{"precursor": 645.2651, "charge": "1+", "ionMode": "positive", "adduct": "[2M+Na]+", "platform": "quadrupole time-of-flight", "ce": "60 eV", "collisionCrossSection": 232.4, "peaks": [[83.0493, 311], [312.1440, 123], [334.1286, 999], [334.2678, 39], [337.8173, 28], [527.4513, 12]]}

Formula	C16H17N5O2
Smiles	Cc1cccnc1-c1noc(C2OCCC2Cn2cccn2)n1
